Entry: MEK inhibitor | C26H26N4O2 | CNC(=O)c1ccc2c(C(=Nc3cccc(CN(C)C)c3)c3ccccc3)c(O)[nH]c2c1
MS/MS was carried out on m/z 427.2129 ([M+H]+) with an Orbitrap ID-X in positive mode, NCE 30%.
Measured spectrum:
DOMINANT [30-100%]: 382.1548,325.1334. INTERMEDIATE [5-30%]: 297.1388,279.1129,351.1126,427.2124. MINOR [0-5%]: 396.1707,222.0916,323.1188,194.0961,237.1379.
